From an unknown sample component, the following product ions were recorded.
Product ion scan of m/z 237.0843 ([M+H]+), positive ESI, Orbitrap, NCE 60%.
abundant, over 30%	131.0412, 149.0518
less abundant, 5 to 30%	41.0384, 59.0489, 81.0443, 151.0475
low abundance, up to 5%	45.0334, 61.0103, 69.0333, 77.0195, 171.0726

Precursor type [M+H]+; M(neutral) = 237.0843 - 1.0073 = 236.0770 Da.
5 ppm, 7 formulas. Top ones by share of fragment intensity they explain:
C7H8N8O2 0.0 ppm, 32%
C9H11F3N2O2 -1.0 ppm, 99%
C7H16N4OS2 +2.0 ppm, 24%
C12H10F2N2O +3.8 ppm, 88%
m/z 151.0475 fits C9H11F3N2O2 (as C5H6F3N2+) and rules out C12H10F2N2O.
The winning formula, C9H11F3N2O2, shows a -1.0 ppm deviation and RDBE 4.
Fragments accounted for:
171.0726 C8H9F2N2+, loss of CH3FO2
151.0475 C5H6F3N2+, loss of C4H6O2
131.0412 C5H5F2N2+, loss of C4H7FO2
81.0443 C4H5N2+, loss of C5H7F3O2
59.0489 C3H7O+, loss of C6H5F3N2O
45.0334 C2H5O+, loss of C7H7F3N2O
41.0384 C3H5+, loss of C6H7F3N2O2
Pieces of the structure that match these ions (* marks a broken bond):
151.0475 *n1cc(C)c(C(F)(F)F)n1
81.0443 *c1nn(*)cc1C
Formula C9H11F3N2O2 - structure Cc1cn(C(C)(C)C(=O)O)nc1C(F)(F)F.
